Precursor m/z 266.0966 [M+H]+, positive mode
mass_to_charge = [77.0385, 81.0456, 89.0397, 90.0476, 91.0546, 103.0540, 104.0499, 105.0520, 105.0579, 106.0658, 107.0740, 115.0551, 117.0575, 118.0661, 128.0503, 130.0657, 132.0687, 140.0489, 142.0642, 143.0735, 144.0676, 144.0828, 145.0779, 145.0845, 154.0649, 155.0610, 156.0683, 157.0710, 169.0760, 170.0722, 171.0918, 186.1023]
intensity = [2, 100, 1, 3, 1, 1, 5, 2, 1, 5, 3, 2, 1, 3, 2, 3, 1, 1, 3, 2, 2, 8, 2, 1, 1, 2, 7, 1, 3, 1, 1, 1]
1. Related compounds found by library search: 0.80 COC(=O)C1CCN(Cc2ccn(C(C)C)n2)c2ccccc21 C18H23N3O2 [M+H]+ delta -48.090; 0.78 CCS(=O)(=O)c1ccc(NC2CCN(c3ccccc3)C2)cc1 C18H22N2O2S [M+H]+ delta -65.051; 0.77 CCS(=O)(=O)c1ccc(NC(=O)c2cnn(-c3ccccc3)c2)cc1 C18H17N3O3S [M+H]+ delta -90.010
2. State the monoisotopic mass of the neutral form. 265.0885
3. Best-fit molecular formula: C12H15N3O2S
4. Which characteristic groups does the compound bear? sulfone; aniline nitrogen; benzene ring; pyrazole
5. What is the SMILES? Cc1ccc(NCc2cc[nH]n2)cc1S(C)(=O)=O
6. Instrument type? Bruker timsTOF Pro 2
7. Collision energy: 60 eV
